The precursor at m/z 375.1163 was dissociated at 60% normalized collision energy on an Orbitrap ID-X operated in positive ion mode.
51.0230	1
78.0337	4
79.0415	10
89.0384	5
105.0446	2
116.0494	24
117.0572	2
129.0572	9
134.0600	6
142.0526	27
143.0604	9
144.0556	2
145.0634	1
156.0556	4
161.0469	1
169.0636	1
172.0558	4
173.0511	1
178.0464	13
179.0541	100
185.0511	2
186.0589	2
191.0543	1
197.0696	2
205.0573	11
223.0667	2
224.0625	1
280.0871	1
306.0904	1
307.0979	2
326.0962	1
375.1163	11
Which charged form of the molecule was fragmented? [M+H]+. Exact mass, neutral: 374.1092. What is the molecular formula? C20H12F2N6. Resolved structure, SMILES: c1cc2ncccc2cc1C(F)(F)c1nnc2ccc(-c3ccncc3)nn12.
